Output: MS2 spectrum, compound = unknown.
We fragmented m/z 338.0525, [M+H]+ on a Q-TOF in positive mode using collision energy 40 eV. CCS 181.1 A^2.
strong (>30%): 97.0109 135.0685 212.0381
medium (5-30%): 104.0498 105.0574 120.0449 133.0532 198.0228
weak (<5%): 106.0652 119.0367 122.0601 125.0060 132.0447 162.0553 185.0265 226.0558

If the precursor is [M+H]+, then M = 338.0525 - 1.0073 = 337.0452 Da.
Of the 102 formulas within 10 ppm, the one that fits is C15H15NO4S2 (+2.9 ppm, RDBE 9).
With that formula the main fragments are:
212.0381 C9H10NO3S+, loss of C6H6OS
198.0228 C8H8NO3S+, loss of C7H8OS
135.0685 C8H9NO+, loss of C7H7O3S2
133.0532 C8H7NO+, loss of C7H9O3S2
105.0574 C7H7N+, loss of C8H9O4S2
104.0498 C7H6N+, loss of C8H10O4S2
97.0109 C5H5S+, loss of C10H11NO4S
Substructures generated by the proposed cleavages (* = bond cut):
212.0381 *N1CCOc2ccc(S(C)(=O)=O)cc21
198.0228 *N1CCOc2ccc(S(*)(=O)=O)cc21
135.0685 *c1ccc2c(c1)N(*)CCO2
133.0532 *c1ccc2c(c1)N(*)CCO2
Solution: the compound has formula C15H15NO4S2 and SMILES CS(=O)(=O)c1ccc2c(c1)N(C(=O)Cc1cccs1)CCO2.
